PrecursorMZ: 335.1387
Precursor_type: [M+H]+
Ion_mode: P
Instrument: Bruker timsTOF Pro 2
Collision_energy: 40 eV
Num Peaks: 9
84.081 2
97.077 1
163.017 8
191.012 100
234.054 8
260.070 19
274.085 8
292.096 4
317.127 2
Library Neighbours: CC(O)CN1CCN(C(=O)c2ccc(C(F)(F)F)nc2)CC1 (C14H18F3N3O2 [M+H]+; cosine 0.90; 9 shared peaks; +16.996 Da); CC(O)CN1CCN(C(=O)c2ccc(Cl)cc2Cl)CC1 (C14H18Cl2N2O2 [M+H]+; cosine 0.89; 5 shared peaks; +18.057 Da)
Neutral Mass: 334.1304
Formula: C15H18F4N2O2
Fragments: 260.070 C12H10F4NO+; 191.012 C8H3F4O+; 163.017 C7H3F4+
Smiles: CC(O)CN1CCN(C(=O)c2ccc(F)c(C(F)(F)F)c2)CC1
